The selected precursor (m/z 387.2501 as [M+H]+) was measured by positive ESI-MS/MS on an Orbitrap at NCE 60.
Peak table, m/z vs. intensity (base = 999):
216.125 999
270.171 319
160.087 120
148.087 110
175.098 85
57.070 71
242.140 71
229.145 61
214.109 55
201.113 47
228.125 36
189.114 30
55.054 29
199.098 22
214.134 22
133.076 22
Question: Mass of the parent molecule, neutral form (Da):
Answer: 386.2430
Question: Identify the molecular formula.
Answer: C20H30N6O2
Question: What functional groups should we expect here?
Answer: aniline nitrogen, carbamate, piperidine, pyrazole
Question: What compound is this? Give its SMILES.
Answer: Cc1nn(-c2nccnc2N2CCC(NC(=O)OC(C)(C)C)CC2)c(C)c1C
